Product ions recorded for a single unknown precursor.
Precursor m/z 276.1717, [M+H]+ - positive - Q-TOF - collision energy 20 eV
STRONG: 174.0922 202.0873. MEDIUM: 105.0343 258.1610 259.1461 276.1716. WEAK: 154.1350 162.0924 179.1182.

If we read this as [M+H]+, the neutral should be 276.1717 - 1.0073 = 275.1644 Da.
Of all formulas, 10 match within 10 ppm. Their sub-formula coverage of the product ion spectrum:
C15H21N3O2 +3.8 ppm, 100%
C10H22ClN7 +6.9 ppm, 93%
C8H18FN9O +9.4 ppm, 57%
Note: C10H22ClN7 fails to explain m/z 258.1610, but C15H21N3O2 accounts for it as C15H20N3O+.
Result: C15H21N3O2 explains the most MS/MS signal at +3.8 ppm, RDBE 7.
Working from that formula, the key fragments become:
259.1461 C15H19N2O2+, loss of ammonia (H3N)
258.1610 C15H20N3O+, loss of water (H2O)
202.0873 C12H12NO2+, loss of C3H10N2
174.0922 C11H12NO+, loss of C4H10N2O
105.0343 C7H5O+, loss of C8H17N3O; benzoyl
Cleaved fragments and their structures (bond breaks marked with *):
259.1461 *CCCNC(=O)C1CCCN1C(=O)c1ccccc1
202.0873 *C(=O)C1CCCN1C(=O)c1ccccc1
174.0922 *C1CCCN1C(=O)c1ccccc1
105.0343 *C(=O)c1ccccc1
What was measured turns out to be NCCCNC(=O)C1CCCN1C(=O)c1ccccc1, i.e. C15H21N3O2.
